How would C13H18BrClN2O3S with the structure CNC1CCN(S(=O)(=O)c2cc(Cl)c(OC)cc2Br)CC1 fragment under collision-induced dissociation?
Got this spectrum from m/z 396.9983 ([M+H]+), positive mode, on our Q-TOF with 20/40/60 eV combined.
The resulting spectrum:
82.0656=100 (C5H8N+), 159.0249=3, 171.0652=86, 218.9188=34 (C7H5BrClO+), 345.0006=3
